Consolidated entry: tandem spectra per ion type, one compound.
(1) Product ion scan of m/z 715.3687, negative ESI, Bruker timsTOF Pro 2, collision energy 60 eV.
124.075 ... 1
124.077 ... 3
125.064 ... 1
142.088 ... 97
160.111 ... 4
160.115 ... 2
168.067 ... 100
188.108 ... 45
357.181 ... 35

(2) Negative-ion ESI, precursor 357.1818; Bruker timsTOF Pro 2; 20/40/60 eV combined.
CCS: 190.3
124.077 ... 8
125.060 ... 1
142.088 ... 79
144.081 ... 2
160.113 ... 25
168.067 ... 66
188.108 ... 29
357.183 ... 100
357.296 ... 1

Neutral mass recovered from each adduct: 358.1880 from 715.3687 as [2M-H]-; 358.1891 from 357.1818 as [M-H]-.
formula	C20H26N2O4
fragments	from the [M-H]- precursor, 188.108 C12H14NO-; 168.067 C8H10NO3-; 160.113 C11H14N-; 142.088 C7H12NO2-; 124.077 C7H10NO-
smiles	O=C(O)C1CCC(NC(=O)C2CCN(c3ccc(C)c(C)c3)C2=O)CC1
